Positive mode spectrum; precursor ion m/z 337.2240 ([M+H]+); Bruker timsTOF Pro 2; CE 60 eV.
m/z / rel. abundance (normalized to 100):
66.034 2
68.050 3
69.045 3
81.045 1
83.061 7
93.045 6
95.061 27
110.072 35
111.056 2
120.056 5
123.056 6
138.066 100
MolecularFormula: C17H28N4O3
In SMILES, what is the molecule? C1C(OC)CCN1Cc1cn(C)nc1C(=O)NC1(C)CCOCC1
